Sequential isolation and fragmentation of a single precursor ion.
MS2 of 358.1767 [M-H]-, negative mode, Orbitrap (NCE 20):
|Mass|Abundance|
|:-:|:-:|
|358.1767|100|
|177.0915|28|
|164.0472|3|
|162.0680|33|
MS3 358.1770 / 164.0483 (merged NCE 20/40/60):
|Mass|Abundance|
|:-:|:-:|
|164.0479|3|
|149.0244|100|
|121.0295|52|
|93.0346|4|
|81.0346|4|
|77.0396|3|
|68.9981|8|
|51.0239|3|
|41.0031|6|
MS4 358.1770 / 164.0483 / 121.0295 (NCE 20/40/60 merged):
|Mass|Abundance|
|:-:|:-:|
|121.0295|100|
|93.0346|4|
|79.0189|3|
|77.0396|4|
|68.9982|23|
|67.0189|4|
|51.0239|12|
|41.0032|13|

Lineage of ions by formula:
C19H24N3O4-, minus C10H16N3O gives C9H8O3-, minus C2H3O gives C7H5O2-
What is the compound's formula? C19H25N3O4
Give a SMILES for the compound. c1c2c(cc(OC)c1OC)C(CC(=O)O)N(Cc1cn(C)nc1C)CC2
